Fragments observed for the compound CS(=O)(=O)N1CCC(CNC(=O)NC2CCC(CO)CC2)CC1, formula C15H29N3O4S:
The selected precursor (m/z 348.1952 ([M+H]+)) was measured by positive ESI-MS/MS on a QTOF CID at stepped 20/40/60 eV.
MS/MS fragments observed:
dominant (over 30%): 176.074 [C7H14NO2S+], 193.101. intermediate (5 to 30%): 96.081 [C6H10N+], 97.089 [C6H11N+], 98.097 [C6H12N+], 178.071, 348.196 [C15H30N3O4S+]. minor (up to 5%): 69.070 [C5H9+], 95.085 [C7H11+], 108.012 [C2H6NO2S+], 122.027 [C3H8NO2S+], 130.123 [C7H16NO+], 195.097, 219.080 [C8H15N2O3S+].
